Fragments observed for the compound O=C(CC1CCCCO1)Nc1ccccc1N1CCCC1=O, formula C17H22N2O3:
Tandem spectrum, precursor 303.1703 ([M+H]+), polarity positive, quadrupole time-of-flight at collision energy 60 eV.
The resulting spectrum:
85.066	34
92.050	13
121.076	15
132.081	10
142.066	11
159.092	100
177.103	14
